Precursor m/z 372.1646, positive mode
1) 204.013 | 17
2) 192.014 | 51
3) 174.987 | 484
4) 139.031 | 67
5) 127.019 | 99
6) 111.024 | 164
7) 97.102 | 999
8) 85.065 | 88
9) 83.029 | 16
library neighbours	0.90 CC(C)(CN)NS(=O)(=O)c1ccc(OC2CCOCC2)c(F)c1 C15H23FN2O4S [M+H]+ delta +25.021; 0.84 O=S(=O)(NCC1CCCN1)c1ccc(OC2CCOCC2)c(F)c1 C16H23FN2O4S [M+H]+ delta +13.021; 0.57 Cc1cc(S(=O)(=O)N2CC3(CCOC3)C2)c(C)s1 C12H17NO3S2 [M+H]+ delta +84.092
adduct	[M+H]+
formula	C18H26FNO4S
precursor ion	C18H27FNO4S+
fragments	174.987 C6H4FO3S+; 111.024 C6H4FO+; 97.102 C7H13+
rdbe	6
smiles	CC1(C)CCCC1NS(=O)(=O)c1ccc(OC2CCOCC2)c(F)c1
name	N-(2,2-dimethylcyclopentyl)-3-fluoro-4-(oxan-4-yloxy)benzene-1-sulfonamide
instrument	Bruker timsTOF Pro 2
collision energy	40 eV
ccs	193.2
